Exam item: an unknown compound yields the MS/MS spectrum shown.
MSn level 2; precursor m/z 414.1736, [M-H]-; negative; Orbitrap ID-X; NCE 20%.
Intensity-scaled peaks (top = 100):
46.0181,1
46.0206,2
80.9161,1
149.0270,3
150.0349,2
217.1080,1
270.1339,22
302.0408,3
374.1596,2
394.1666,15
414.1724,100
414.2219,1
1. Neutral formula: C21H23F2N5O2
2. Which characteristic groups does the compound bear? amide; benzene ring; pyrazole; pyrimidine; aryl fluoride
3. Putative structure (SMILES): Cc1nn(-c2nc(=O)c(C)c(C)[nH]2)c(C)c1CCC(=O)NCc1c(F)cccc1F
